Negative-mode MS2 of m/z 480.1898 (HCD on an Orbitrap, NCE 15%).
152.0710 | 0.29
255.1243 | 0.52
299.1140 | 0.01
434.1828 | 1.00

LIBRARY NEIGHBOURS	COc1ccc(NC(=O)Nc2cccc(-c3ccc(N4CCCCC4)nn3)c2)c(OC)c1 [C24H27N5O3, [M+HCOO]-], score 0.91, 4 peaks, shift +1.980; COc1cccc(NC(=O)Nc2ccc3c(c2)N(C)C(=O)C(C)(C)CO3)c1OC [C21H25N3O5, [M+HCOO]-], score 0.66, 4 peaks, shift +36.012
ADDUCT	[M+HCOO]-
FORMULA	C23H25N5O4
FRAGMENTS	434.1828 C23H24N5O4-; 152.0710 C8H10NO2-
SMILES	COc1cc(NC(=O)Nc2cccc(-c3ccc(N4CCOCC4)nn3)c2)cc(OC)c1
NAME	3-(3,5-DIMETHOXYPHENYL)-1-{3-[6-(MORPHOLIN-4-YL)PYRIDAZIN-3-YL]PHENYL}UREA
